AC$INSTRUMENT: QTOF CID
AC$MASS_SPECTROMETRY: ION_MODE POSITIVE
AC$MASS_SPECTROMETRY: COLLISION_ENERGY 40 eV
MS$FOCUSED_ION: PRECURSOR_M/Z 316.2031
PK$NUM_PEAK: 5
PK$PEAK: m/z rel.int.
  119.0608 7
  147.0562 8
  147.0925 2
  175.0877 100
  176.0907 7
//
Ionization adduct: [M+H]+. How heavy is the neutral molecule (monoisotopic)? 315.1947. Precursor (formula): C18H26N3O2+. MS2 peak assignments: 175.0877 C10H11N2O+, 147.0562 C8H7N2O+, 119.0608 C7H7N2+. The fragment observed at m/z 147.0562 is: C8H7N2O+. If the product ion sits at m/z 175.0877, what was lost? C8H15NO. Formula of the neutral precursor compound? C18H25N3O2. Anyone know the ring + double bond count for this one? 8. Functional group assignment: amide, benzene ring, pyrrolidine, imidazole. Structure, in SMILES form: CCn1c(=O)n(CC(=O)N2CCCC2C(C)C)c2ccccc21. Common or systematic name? 1-ethyl-3-{2-oxo-2-[2-(propan-2-yl)pyrrolidin-1-yl]ethyl}-2,3-dihydro-1H-1,3-benzodiazol-2-one.
